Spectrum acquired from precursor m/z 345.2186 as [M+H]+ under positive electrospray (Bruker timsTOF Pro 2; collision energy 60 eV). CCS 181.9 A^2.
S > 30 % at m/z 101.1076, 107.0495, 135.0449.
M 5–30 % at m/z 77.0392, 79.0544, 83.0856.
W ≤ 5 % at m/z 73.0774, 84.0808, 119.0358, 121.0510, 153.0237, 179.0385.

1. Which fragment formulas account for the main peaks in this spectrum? 135.0449 C8H7O2+, 107.0495 C7H7O+, 101.1076 C5H13N2+
2. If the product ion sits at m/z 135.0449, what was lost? C12H22N2O
3. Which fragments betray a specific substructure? 77.0392 = phenyl
4. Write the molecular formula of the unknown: C20H28N2O3
5. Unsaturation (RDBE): 8
6. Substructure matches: amide, phenol, benzene ring
7. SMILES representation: Cc1ccc(O)c(C(=O)N2CCCN(C(=O)CC3CCCC3)CC2)c1
8. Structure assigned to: 2-cyclopentyl-1-[4-(2-hydroxy-5-methylbenzoyl)-1,4-diazepan-1-yl]ethan-1-one
